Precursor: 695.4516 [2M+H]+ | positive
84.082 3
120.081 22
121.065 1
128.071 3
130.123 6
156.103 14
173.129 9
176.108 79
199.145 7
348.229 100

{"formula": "C19H29N3O3", "smiles": "CCOC1CCN(C(=O)NC(C)c2ccc(NC(=O)CC)cc2)CC1", "instrument": "Bruker timsTOF Pro 2", "collision_energy": "stepped 20/40/60 eV", "ccs": "265.0"}
